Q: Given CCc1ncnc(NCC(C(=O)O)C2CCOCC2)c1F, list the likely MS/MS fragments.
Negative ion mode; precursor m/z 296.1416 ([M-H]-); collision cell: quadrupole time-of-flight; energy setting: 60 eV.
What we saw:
> 30 %: 125.0394	140.0628 [C6H7FN3-] | 5–30 %: 105.0341 [C7H5O-]	120.0563 [C6H6N3-]	124.0313 [C5H3FN3-] | ≤ 5 %: 93.0460 [C5H5N2-]	112.0309 [C4H3FN3-]	118.0404 [C6H4N3-]
Ion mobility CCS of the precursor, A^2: 173.5
